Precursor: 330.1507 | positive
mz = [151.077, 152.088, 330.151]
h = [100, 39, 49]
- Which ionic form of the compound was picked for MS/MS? [M+H]+
- What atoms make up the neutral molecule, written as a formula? C19H20FNO3
- Ring/double-bond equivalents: 10
- Structure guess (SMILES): COc1ccc(CC(=O)N2CCCc3ccc(F)cc32)cc1OC
- Proposed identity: 2-(3,4-dimethoxyphenyl)-1-(7-fluoro-1,2,3,4-tetrahydroquinolin-1-yl)ethan-1-one
- Instrument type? Bruker timsTOF Pro 2
- CE: 20 eV
- CCS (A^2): 180.3
